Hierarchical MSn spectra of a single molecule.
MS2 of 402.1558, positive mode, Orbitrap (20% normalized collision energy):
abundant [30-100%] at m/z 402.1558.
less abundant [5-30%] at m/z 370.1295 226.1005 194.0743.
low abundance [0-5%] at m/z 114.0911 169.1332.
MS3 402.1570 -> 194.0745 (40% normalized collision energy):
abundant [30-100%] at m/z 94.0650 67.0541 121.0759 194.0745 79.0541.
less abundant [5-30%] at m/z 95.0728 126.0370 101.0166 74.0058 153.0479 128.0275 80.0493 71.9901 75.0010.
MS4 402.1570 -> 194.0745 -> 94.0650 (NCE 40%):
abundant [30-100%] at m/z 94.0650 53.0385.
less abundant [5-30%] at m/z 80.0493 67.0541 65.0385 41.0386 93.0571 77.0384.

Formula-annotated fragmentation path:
C17H23F3N5OS+ -(C8H11F3N2O)-> C9H12N3S+ -(C3H4N2S)-> C6H8N+
Adduct: [M+H]+
Formula: C17H22F3N5OS
Smiles: COCc1nsc(N2CCC(CN(C)c3cc(C(F)(F)F)ccn3)CC2)n1
